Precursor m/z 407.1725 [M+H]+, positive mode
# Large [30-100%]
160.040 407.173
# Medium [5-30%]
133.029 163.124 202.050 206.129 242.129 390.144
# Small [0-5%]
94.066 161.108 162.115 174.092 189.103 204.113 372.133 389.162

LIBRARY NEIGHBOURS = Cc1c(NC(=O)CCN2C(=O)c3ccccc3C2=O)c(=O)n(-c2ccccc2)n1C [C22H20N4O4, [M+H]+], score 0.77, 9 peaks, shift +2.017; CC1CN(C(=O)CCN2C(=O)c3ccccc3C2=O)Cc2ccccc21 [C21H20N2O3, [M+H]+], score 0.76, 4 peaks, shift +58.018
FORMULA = C22H22N4O4
FRAGMENTS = 390.144 C22H20N3O4+; 242.129 C14H16N3O+; 206.129 C11H16N3O+; 202.050 C11H8NO3+; 189.103 C11H13N2O+; 163.124 C10H15N2+; 160.040 C9H6NO2+; 133.029 C8H5O2+
RDBE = 14
SMILES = NC(=O)c1ccc(N2CCCC2)c(NC(=O)CCN2C(=O)c3ccccc3C2=O)c1
INSTRUMENT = Bruker timsTOF Pro 2
COLLISION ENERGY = 20/40/60 eV combined
CCS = 197.3
